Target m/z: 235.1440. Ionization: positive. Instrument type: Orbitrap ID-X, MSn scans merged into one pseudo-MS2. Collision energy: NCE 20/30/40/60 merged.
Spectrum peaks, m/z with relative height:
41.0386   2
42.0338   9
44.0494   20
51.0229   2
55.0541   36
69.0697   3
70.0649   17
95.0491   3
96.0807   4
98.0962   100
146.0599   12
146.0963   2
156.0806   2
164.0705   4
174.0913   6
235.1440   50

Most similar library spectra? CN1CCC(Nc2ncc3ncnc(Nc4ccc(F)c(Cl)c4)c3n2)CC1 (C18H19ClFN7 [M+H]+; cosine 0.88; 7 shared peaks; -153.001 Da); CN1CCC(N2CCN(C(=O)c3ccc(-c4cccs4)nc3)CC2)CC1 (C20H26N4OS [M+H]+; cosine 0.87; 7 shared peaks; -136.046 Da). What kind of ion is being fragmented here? [M+H]+. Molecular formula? C13H18N2O2. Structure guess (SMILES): CN1CCC(Nc2ccccc2C(=O)O)CC1.
